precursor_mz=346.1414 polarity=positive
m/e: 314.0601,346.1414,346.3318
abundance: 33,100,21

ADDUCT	[M+Na]+
CANDIDATE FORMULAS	C20H21NO3 (+0.1 ppm), C10H19F2N7O3 (+1.3 ppm), C12H25N3O5S (+2.1 ppm), C15H22ClN5O (+2.8 ppm), C13H18FN7O2 (+4.9 ppm); 18 CHNOPSFCl formulas within 5 ppm
FORMULA	C20H21NO3
INSTRUMENT	Orbitrap ID-X
COLLISION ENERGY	30% (normalized)
